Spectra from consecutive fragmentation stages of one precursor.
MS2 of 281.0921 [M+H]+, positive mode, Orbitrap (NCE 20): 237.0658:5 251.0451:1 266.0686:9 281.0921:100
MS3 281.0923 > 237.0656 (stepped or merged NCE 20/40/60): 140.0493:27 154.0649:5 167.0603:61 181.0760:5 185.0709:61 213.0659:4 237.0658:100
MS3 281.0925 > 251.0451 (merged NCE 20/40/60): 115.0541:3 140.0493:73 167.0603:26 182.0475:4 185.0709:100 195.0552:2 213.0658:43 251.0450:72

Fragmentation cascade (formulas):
C16H13N2O3+ -(C2H4O)-> C14H9N2O2+
C16H13N2O3+ -(C2H6)-> C14H7N2O3+
Question: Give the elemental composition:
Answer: C16H12N2O3
Question: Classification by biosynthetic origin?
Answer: Alkaloids / Tryptophan alkaloids / Carboline alkaloids
Question: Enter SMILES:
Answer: COc1c(OC)c2nccc3c4ccccc4n(c1=O)c23
Question: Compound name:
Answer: 4,5-DIMETHOXYCANTHIN-6-ONE
